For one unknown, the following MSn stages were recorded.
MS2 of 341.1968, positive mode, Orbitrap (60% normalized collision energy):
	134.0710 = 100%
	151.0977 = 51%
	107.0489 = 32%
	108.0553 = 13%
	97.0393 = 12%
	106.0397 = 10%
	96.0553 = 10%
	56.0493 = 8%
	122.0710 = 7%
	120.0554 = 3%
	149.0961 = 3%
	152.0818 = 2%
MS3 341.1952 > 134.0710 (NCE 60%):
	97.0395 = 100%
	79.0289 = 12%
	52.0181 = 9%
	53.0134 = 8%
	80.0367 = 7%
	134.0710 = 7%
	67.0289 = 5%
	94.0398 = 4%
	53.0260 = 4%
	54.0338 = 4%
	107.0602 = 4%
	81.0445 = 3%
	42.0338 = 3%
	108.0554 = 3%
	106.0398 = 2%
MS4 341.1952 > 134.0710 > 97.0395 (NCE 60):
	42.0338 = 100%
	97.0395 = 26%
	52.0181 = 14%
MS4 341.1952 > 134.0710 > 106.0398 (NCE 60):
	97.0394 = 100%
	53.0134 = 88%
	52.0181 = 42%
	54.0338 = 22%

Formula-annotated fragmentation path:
C19H25N4O2+ -(C12H17NO2)-> C7H8N3+ -(C2H4)-> C5H4N3+
{"adduct": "[M+H]+", "formula": "C19H24N4O2", "smiles": "CCCOc1ccc(CCC(=O)N2CC(Nc3ncccn3)C2)cc1"}
